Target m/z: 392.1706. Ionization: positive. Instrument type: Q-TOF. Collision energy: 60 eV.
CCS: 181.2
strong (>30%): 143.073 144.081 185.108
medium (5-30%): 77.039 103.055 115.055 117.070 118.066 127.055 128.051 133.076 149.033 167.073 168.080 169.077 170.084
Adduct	[M+H]+
Neutral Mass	391.1620
Precursor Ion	C19H21F3N5O+
Fragments	185.108 C12H13N2+, 168.080 C12H10N+, 149.033 C5H4F3N2+
Formula	C19H20F3N5O
Rdbe	11
Groups	amide; benzene ring; pyrazole; trifluoromethyl
Name	N-[(3,5-dimethyl-1-phenyl-1H-pyrazol-4-yl)methyl]-N-methyl-2-[3-(trifluoromethyl)-1H-pyrazol-1-yl]acetamide
Smiles	Cc1nn(-c2ccccc2)c(C)c1CN(C)C(=O)Cn1ccc(C(F)(F)F)n1
